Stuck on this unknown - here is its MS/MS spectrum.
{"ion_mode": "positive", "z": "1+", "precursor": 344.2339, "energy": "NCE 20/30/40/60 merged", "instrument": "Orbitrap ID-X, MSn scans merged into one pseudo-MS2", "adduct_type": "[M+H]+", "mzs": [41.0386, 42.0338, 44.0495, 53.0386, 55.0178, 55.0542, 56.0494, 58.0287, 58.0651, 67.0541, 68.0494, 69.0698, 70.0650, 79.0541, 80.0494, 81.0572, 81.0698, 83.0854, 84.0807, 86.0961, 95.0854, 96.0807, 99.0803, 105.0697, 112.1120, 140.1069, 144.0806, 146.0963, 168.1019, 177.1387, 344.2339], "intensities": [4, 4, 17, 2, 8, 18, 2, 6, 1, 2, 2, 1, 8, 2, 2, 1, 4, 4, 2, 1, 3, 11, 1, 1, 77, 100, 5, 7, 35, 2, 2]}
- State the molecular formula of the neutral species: C20H29N3O2
- Deduced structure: O=C1CCCCCCN1CC(=O)N1CCCCCC1c1ccncc1
